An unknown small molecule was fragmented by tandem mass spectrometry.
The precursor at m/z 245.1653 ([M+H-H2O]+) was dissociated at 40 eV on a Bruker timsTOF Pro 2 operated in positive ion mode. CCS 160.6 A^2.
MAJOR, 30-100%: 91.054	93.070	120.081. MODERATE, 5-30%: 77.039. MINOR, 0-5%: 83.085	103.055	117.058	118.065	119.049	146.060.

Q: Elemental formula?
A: C15H22N2O2
Q: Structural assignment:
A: O=C(NCc1ccccc1CO)NCC1CCCC1
